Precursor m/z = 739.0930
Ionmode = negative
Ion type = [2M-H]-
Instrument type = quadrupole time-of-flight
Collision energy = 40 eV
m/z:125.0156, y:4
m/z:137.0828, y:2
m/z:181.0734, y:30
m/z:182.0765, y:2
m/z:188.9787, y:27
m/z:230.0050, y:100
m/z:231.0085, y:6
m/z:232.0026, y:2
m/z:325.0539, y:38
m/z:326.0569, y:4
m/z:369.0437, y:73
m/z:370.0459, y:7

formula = C14H15ClN4O4S
groups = carboxylic acid, sulfonamide, benzene ring, aryl chloride
smiles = Cc1nnc2n1CC(C(=O)O)N(S(=O)(=O)Cc1ccc(Cl)cc1)C2
